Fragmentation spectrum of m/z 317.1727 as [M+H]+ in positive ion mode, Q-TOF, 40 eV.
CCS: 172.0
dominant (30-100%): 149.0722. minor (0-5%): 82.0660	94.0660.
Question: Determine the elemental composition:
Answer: C15H20N6O2
Question: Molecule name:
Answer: 1-(4,5,6,7-tetrahydro-2H-indazole-3-carbonyl)-3-[(1H-1,2,3-triazol-1-yl)methyl]pyrrolidin-3-ol
Question: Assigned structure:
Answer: O=C(c1[nH]nc2c1CCCC2)N1CCC(O)(Cn2ccnn2)C1
